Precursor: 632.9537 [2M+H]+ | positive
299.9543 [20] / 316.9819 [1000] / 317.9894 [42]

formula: C11H9ClN2O3S2
fragments: 316.9819 C11H10ClN2O3S2+
instrument: Bruker timsTOF Pro 2
collision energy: 20 eV
ccs: 223.0
